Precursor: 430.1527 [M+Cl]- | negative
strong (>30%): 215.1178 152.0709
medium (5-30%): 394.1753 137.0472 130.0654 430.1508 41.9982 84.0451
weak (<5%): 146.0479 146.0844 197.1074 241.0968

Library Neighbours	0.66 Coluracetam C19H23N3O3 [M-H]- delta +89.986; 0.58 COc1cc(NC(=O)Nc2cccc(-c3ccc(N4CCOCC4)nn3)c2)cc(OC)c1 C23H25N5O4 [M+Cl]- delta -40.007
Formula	C22H25N3O4
Fragments	394.1753 C22H24N3O4-; 215.1178 C13H15N2O-; 152.0709 C8H10NO2-; 137.0472 C7H7NO2-; 130.0654 C9H8N-; 84.0451 C4H6NO-; 41.9982 CNO-
Rdbe	12
Groups	amide, methoxy, urea, benzene ring
Smiles	COc1cc(NC(=O)Nc2ccc3c(c2)CCCN3C(=O)C2CC2)cc(OC)c1
Instrument	Orbitrap ID-X, MSn scans merged into one pseudo-MS2
Collision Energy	merged NCE 15/20/40/60
